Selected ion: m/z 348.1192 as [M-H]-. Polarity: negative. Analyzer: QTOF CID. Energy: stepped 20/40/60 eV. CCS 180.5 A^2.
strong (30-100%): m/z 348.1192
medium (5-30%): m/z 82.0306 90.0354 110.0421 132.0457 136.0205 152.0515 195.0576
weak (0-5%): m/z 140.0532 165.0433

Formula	C17H20FN3O2S
Smiles	CCc1nc(CCNC(=O)c2cc(NC(C)=O)ccc2F)sc1C
